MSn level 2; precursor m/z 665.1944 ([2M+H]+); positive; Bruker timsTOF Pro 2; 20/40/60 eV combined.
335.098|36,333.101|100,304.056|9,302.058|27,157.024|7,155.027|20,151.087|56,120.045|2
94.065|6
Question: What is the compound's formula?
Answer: C17H17ClN2O3
Question: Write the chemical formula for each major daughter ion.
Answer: 333.101 C17H18ClN2O3+, 302.058 C16H13ClNO3+, 155.027 C8H8ClO+, 151.087 C8H11N2O+, 94.065 C6H8N+
Question: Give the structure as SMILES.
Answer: CNC(=O)c1cccc(NC(=O)Cc2cc(Cl)ccc2OC)c1
